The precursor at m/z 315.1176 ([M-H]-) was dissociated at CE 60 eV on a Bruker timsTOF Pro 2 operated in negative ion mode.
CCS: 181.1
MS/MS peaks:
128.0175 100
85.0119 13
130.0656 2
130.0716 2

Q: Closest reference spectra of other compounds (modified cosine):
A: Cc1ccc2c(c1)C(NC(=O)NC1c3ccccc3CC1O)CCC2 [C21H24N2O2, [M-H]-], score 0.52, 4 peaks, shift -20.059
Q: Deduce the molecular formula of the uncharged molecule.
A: C17H20N2O2S
Q: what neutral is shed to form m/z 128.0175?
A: C12H13NO
Q: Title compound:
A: N-(2,3-dihydro-1H-inden-5-yl)-3-(4,5-dimethyl-2-oxo-2,3-dihydro-1,3-thiazol-3-yl)propanamide
Q: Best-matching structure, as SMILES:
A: Cc1sc(=O)n(CCC(=O)Nc2ccc3c(c2)CCC3)c1C
